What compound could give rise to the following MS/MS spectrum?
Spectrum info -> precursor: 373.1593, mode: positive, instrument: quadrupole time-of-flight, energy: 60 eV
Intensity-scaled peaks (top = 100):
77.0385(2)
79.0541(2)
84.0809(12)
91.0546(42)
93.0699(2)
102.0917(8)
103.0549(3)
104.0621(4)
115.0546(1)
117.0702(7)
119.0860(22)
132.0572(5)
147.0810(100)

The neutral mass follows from [M+H]+ as 373.1593 - 1.0073 = 372.1520 Da.
Taking C20H24N2O3S from the 92 candidates at 10 ppm (+3.4 ppm error, RDBE 10).
Peak-by-peak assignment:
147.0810 C10H11O+, loss of C10H14N2O2S
119.0860 C9H11+, loss of C11H14N2O3S
102.0917 C5H12NO+, loss of C15H13NO2S
91.0546 C7H7+, loss of C13H18N2O3S; benzyl/tropylium
84.0809 C5H10N+, loss of C15H15NO3S; tetrahydropyridinium (piperidine type)
For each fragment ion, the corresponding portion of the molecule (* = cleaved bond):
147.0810 *C(=O)c1ccc(C(C)C)cc1
119.0860 *c1ccc(C(C)C)cc1
102.0917 *N1CCC(O)CC1
84.0809 *C1CCN(*)CC1
Final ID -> CC(C)c1ccc(C(=O)Nc2sccc2C(=O)N2CCC(O)CC2)cc1 | C20H24N2O3S
